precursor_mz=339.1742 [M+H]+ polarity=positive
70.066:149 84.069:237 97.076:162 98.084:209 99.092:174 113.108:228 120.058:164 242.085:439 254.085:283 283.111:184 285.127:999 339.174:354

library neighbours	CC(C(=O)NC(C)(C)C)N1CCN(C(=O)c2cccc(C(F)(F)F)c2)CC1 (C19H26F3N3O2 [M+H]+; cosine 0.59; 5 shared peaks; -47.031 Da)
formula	C17H26N2O3S
smiles	CS(=O)(=O)c1cccc(OCCN2CCN(C3CCC3)CC2)c1
instrument	Bruker timsTOF Pro 2
collision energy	40 eV
ccs	171.8
